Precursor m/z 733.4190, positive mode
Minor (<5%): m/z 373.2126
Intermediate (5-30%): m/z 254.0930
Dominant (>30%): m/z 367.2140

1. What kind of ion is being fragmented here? [2M+H]+
2. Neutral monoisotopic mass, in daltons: 366.2056
3. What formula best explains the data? C21H26N4O2
4. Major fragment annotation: 367.2140 C21H27N4O2+; 254.0930 C14H12N3O2+
5. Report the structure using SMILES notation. Cc1nccc(C(=O)Nc2cc(C(=O)N3CC(C)CC(C)C3)ccc2C)n1
6. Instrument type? Bruker timsTOF Pro 2
7. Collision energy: 40 eV
8. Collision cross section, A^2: 265.0
